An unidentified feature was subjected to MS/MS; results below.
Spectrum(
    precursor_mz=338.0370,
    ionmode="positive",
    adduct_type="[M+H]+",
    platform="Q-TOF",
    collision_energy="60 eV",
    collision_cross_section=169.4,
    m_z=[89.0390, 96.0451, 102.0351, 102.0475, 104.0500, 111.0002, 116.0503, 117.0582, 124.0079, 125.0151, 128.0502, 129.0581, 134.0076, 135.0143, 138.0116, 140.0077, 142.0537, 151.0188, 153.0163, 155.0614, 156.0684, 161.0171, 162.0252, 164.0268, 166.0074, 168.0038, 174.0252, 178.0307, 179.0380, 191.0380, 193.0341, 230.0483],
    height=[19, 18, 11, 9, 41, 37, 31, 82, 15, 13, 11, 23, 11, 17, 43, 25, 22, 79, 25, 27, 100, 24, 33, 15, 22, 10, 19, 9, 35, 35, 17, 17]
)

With [M+H]+ as the ion type, we get M = 338.0370 - 1.0073 = 337.0297.
Formula: C14H12ClN3O3S, +2.8 ppm, RDBE 10 (one of 106 candidates at 10 ppm).
Interpreting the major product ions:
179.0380 C9H8ClN2+, loss of C5H5NO3S
174.0252 C9H6N2S+, loss of C5H7ClNO3
166.0074 C6H4N3OS+, loss of C8H9ClO2
162.0252 C8H6N2S+, loss of C6H7ClNO3
161.0171 C8H5N2S+, loss of C6H8ClNO3
128.0502 C9H6N+, loss of C5H7ClN2O3S
125.0151 C7H6Cl+, loss of C7H7N3O3S; chlorobenzyl
111.0002 C6H4Cl+, loss of C8H9N3O3S
96.0451 C5H6NO+, loss of C9H7ClN2O2S
Fragment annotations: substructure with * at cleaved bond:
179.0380 *c1nccn1-c1cccc(Cl)c1
111.0002 *c1cccc(Cl)c1
96.0451 *Cc1cc(C)on1
Our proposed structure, Cc1cc(CS(=O)(=O)c2nccn2-c2cccc(Cl)c2)no1, matches the formula C14H12ClN3O3S.
